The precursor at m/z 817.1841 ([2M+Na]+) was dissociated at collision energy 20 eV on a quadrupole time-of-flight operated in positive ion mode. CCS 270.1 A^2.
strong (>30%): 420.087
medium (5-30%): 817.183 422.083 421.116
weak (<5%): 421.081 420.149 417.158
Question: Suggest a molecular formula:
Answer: C18H21Cl2N3O3
Question: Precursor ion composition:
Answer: C36H42Cl4N6NaO6+
